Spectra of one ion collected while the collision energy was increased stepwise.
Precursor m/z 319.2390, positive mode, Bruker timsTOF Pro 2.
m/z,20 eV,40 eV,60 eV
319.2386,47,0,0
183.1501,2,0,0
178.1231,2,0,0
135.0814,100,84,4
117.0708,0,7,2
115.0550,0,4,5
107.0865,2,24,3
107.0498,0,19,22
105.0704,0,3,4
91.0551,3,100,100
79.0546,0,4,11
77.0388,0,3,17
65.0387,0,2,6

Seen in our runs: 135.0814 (C9H11O+) tops the low-energy scan, 91.0551 (C7H7+) tops the high-energy scan.
adduct: [M+H]+
formula: C19H30N2O2
smiles: CCOc1ccccc1CN(C)CC(=O)NCC1CCCCC1
